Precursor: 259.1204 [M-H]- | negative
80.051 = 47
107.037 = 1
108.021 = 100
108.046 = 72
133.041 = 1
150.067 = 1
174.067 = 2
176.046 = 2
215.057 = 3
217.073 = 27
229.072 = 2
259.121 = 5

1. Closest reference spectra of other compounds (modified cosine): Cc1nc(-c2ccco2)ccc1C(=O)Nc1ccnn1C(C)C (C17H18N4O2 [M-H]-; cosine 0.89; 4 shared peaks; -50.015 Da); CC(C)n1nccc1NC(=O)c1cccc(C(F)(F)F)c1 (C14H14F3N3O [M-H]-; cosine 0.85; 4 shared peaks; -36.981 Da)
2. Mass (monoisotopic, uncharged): 260.1273
3. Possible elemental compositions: C13H16N4O2 (+1.3 ppm), C8H19F3N4S (-2.2 ppm), C12H21ClN2O2 (-5.7 ppm); 11 CHNOPSFCl formulas within 10 ppm
4. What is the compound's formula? C13H16N4O2
5. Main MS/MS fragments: 217.073 C10H9N4O2-, 215.057 C10H7N4O2-, 108.046 C6H6NO-, 108.021 C4H2N3O-, 80.051 C5H6N-
6. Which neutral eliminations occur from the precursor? C3H6 (propene) to 217.073
7. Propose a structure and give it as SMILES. Cc1cc(C(=O)Nc2ccnn2C(C)C)cc(O)n1
8. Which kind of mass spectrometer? Bruker timsTOF Pro 2
9. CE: 40 eV
10. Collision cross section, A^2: 164.4
